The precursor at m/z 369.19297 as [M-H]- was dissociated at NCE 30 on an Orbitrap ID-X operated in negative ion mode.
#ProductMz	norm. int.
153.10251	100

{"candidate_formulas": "C20H26N4O3 (-0.7 ppm), C12H30N6O5S (+1.1 ppm), C15H29F3N4OS (-3.2 ppm); 26 CHNOPSFCl formulas within 5 ppm", "formula": "C20H26N4O3", "smiles": "O=C(NC1CC1)C1CCCN1C(=O)NCc1ccc(N2CCCC2=O)cc1"}
